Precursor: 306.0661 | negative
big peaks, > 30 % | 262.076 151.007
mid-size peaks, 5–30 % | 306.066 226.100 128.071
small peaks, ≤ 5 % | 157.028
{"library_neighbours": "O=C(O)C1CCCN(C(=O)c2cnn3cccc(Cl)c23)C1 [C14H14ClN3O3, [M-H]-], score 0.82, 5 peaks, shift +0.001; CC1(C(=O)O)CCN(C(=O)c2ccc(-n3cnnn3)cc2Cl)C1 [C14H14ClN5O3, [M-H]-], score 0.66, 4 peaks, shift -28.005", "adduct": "[M-H]-", "formula": "C14H14ClN3O3", "rdbe": "9", "smiles": "O=C(O)CC1CCCN1C(=O)c1cnn2cccc(Cl)c12", "instrument": "Bruker timsTOF Pro 2", "collision_energy": "20 eV", "ccs": "171.4"}
